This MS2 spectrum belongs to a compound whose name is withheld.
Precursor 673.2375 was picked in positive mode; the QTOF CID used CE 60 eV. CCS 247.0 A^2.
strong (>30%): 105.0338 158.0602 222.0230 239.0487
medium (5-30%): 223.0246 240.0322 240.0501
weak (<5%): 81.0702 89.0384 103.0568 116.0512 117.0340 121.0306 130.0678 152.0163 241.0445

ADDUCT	[2M+H]+
FORMULA	C16H20N2O4S
SMILES	Cc1nc(S(=O)(=O)NC2(C)CCOCC2)c(-c2ccccc2)o1
NAME	2-methyl-N-(4-methyloxan-4-yl)-5-phenyl-1,3-oxazole-4-sulfonamide
